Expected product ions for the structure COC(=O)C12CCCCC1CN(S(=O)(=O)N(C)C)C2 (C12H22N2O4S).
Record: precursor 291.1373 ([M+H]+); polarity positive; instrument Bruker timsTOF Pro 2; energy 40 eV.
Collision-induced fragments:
strong (>30%): 108.012 95.086
medium (5-30%): 122.097 231.117 188.074 124.112 218.085 79.055 107.086 93.070 124.007 67.054 91.054
weak (<5%): 105.070 80.050 81.071
Collision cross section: 159.7
